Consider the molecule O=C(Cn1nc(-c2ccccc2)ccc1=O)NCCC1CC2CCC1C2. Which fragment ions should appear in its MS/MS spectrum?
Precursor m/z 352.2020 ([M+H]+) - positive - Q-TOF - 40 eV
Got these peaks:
strong (>30%): 185.072 [C11H9N2O+]
medium (5-30%): 157.077 [C10H9N2+] 213.066 [C12H9N2O2+]
weak (<5%): 130.066 142.066 157.065
CCS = 192.8
